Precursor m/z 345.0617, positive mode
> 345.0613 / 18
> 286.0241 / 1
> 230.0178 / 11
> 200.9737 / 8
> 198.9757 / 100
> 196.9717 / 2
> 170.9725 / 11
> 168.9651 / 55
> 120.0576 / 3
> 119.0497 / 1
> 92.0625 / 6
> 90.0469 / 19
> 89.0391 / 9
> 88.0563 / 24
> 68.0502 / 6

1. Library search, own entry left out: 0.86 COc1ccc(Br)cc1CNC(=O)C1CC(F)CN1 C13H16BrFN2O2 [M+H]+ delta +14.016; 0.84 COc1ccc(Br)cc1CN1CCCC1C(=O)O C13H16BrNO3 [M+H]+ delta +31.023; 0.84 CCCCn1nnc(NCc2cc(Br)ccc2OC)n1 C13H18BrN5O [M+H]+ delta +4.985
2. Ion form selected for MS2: [M+H]+
3. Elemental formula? C14H18BrFN2O2
4. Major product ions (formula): 230.0178 C9H13BrNO+; 198.9757 C8H8BrO+; 168.9651 C7H6Br+; 90.0469 C7H6+; 88.0563 C4H7FN+
5. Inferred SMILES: COc1ccc(Br)cc1CN(C)C(=O)C1CC(F)CN1
6. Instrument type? Bruker timsTOF Pro 2
7. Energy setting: 20/40/60 eV combined
8. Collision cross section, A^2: 172.9
